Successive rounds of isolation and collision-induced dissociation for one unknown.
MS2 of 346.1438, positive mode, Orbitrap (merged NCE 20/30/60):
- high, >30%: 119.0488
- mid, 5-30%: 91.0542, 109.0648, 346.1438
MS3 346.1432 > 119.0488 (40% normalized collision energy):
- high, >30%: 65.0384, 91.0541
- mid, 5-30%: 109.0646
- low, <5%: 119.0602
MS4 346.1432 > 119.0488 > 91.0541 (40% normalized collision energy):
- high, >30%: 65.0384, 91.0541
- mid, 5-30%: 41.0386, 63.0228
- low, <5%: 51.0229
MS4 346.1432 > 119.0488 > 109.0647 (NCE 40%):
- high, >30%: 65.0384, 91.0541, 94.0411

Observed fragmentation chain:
C22H20NO3+ -(C14H13NO2)-> C8H7O+ -(CO)-> C7H7+
Question: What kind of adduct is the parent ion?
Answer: [M+H]+
Question: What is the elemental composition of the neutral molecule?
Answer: C22H19NO3
Question: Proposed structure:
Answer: Cc1cccc(C(=O)Nc2cccc(OC(=O)c3cccc(C)c3)c2)c1
